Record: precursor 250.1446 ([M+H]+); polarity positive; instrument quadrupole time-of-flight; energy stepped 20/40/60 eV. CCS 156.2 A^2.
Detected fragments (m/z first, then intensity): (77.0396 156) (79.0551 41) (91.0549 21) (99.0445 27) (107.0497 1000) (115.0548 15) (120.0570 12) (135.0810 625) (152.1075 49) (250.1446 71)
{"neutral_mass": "249.1365", "diagnostic_ions": "107.0497 = hydroxybenzyl; 91.0549 = benzyl/tropylium; 77.0396 = phenyl", "formula": "C14H19NO3", "rdbe": "6", "smiles": "CC(Cc1ccc(O)cc1)NC(=O)C1CCOC1"}
